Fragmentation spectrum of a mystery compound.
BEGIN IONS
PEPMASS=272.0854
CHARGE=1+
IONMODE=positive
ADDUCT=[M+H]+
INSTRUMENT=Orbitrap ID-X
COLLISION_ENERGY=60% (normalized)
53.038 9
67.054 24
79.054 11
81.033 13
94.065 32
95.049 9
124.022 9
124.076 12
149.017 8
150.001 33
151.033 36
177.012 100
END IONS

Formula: C14H13N3OS
Rdbe: 10
Class: Organoheterocyclic compounds > Benzothiazoles
Groups: benzene ring, pyrazole, thiazole
Smiles: O=c1c2c([nH]n1-c1nc3ccccc3s1)CCCC2
